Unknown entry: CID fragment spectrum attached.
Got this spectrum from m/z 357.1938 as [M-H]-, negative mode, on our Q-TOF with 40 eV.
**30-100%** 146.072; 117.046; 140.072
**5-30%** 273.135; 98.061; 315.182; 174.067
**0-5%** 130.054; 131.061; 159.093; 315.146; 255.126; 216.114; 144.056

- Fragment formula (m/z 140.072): C7H10NO2-
- What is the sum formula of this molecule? C19H26N4O3
- What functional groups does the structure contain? amide, alcohol, benzene ring, piperidine, imidazole
- Propose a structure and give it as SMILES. CC(=O)N1CCCC(O)(C(=O)NCc2nc3ccccc3n2C(C)C)C1
- Compound: 1-acetyl-3-hydroxy-N-{[1-(propan-2-yl)-1H-1,3-benzodiazol-2-yl]methyl}piperidine-3-carboxamide
